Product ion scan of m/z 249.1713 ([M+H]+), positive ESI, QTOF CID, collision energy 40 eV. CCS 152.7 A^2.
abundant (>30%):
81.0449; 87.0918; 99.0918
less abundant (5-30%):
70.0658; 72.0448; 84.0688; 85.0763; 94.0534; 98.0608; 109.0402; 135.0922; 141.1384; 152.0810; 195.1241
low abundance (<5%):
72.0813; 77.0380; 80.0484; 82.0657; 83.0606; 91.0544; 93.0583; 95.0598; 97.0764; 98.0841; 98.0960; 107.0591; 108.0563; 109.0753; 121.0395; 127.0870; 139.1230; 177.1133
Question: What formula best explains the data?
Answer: C13H20N4O
Question: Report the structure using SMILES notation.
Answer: C(C1CC1)N1CCN(C(=O)Cn2cccn2)CC1
Question: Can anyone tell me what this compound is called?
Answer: 1-[4-(cyclopropylmethyl)piperazin-1-yl]-2-(1H-pyrazol-1-yl)ethan-1-one
